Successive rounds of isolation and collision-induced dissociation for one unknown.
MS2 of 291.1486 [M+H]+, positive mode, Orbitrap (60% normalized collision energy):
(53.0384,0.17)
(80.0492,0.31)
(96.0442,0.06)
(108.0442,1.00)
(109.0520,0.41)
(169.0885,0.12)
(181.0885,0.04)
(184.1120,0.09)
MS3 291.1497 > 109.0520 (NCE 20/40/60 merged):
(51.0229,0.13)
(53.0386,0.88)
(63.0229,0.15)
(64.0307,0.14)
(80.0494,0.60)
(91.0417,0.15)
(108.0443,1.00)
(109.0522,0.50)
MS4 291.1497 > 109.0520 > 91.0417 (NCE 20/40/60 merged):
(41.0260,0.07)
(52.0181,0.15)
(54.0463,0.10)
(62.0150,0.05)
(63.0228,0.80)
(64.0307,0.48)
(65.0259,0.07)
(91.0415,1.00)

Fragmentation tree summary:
C19H19N2O+ -(C13H12N)-> C6H7NO+ -(H2O)-> C6H5N+
Neutral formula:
C19H18N2O
Putative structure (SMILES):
Cc1ccc(-c2ccccc2)cc1NCc1ccc(=O)[nH]c1
